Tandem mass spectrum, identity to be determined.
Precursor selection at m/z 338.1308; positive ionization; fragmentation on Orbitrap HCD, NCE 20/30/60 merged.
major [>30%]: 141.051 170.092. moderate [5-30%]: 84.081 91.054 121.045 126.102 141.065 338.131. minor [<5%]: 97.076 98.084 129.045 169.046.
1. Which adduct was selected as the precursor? [M+H]+
2. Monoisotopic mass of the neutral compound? 337.1238
3. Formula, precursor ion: C16H18F2N3O3+
4. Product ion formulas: 170.092 C7H12N3O2+; 141.051 C8H7F2+; 126.102 C6H12N3+; 121.045 C8H6F+; 84.081 C5H10N+
5. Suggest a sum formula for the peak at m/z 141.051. C8H7F2+
6. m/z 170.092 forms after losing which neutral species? C9H6F2O
7. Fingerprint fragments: 91.054 = benzyl/tropylium, 84.081 = tetrahydropyridinium (piperidine type)
8. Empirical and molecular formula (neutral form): C16H17F2N3O3
9. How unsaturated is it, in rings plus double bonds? 9
10. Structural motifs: amide, benzene ring, piperidine, aryl fluoride
11. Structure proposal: O=C(CCc1cccc(F)c1F)N1CCCC(c2n[nH]c(=O)o2)C1
